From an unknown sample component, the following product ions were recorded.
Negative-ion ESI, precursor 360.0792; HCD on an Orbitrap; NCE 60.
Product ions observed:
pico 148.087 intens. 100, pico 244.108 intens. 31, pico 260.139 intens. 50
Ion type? [M+Cl]-
Molecular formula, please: C14H19N3O4S
Output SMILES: CN1c2ccc(NC(=O)C3CCOCC3)cc2N(C)S1(=O)=O
